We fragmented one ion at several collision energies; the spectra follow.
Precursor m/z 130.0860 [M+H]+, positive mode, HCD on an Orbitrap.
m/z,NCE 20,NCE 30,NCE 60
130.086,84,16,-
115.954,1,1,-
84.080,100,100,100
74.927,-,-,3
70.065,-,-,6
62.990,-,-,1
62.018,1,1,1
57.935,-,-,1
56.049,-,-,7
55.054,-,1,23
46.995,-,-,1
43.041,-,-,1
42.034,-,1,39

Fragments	84.080 C5H10N+; 55.054 C4H7+; 42.034 C2H4N+
Formula	C6H11NO2
Smiles	O=C(O)CN1CCCC1
Name	2-(Pyrrolidin-1-yl)acetic acid
